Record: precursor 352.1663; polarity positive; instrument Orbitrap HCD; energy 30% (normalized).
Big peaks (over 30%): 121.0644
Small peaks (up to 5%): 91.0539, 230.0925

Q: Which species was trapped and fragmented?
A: [M+H]+
Q: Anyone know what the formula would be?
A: C20H21N3O3
Q: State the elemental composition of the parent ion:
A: C20H22N3O3+
Q: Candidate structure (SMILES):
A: COc1cccc(CN(C)C(=O)c2cc(C3CC3)nc3onc(C)c23)c1
